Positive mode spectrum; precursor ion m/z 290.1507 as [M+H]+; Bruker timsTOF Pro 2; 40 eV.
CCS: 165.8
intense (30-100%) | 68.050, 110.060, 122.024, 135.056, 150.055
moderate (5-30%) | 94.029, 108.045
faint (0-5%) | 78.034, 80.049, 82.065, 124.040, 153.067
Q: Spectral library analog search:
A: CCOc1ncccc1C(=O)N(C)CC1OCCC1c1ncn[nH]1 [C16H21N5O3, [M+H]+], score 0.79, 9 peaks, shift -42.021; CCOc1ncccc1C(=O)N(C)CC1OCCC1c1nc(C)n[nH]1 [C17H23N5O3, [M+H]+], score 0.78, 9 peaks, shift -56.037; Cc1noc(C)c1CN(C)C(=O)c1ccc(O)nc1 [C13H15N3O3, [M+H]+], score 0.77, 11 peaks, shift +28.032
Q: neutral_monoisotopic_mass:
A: 289.1426
Q: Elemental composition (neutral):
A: C15H19N3O3
Q: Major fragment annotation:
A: 122.024 C6H4NO2+, 110.060 C6H8NO+, 68.050 C4H6N+
Q: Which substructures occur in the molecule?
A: amide; pyridine
Q: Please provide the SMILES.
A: c1cnc(OCC)c(C(=O)N(C)Cc2c(C)noc2C)c1
